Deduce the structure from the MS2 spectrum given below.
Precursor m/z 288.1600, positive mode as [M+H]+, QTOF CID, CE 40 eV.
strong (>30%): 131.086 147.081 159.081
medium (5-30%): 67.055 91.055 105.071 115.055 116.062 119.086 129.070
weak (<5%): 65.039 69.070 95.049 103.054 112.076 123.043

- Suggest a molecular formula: C17H21NO3
- Best-matching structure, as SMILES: Cc1cccc(CC(CNC(=O)C2CC=CC2)C(=O)O)c1
